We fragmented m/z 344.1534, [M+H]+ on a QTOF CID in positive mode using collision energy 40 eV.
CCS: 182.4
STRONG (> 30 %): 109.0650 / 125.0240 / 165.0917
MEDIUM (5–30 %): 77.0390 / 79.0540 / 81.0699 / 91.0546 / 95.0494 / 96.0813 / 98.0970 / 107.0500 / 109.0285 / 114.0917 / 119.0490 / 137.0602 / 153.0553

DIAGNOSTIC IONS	77.0390 = phenyl
FORMULA	C16H25NO5S
SMILES	CCOc1ccc(S(=O)(=O)N2CC(C)C(CO)C2)cc1OCC
